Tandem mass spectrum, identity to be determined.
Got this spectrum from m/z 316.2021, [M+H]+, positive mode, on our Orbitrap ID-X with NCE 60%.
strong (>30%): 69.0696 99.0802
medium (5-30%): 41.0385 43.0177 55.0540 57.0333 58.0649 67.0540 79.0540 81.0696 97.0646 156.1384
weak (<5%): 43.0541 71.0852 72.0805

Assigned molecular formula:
C18H25N3O2
What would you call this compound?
methyl({1-[5-(3-methylphenyl)-1,3,4-oxadiazol-2-yl]ethyl})[(oxan-4-yl)methyl]amine
What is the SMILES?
Cc1cccc(-c2nnc(C(C)N(C)CC3CCOCC3)o2)c1
